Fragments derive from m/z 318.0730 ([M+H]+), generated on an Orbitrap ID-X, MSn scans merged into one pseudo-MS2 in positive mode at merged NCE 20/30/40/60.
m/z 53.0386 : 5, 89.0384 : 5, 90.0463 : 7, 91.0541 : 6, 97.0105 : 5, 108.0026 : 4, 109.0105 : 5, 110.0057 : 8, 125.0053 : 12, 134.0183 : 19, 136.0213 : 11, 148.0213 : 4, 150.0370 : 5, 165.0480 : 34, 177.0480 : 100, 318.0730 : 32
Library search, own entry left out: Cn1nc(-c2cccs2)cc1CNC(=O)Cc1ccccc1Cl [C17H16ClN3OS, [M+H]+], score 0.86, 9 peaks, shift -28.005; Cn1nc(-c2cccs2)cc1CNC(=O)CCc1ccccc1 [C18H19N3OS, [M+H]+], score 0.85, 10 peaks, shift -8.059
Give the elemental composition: C15H15N3OS2
Annotated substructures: amide, thiophene, pyrazole
Predicted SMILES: Cc1csc(C(=O)NCc2cc(-c3cccs3)nn2C)c1
